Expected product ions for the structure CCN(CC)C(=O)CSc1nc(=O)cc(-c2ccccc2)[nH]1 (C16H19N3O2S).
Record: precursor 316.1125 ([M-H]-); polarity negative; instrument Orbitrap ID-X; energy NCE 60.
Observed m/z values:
<mz_values>41.9980 57.9751 70.9829 72.9747 101.0391 116.0500 133.0109 141.0451 143.0608 169.0399 171.0555 175.0214 215.0275 216.0352 243.0224</mz_values>
<intensity_values>18 36 4 25 14 4 3 3 3 100 36 7 57 16 3</intensity_values>
<ion>"CNO-" "" "" "C2HOS-" "" "" "" "C9H5N2-" "C9H7N2-" "C10H5N2O-" "C10H7N2O-" "" "C11H7N2OS-" "C11H8N2OS-" "C12H7N2O2S-"</ion>
